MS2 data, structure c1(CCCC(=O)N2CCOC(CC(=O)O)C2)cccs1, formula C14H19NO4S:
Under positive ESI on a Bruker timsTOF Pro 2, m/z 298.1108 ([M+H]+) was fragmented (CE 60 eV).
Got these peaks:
Mz: [77.039, 86.060, 91.055, 97.011, 111.027, 125.043, 134.019, 135.027]
ab: [0.02, 0.08, 0.18, 1.00, 0.10, 0.05, 0.02, 0.10]
CCS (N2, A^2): 163.6
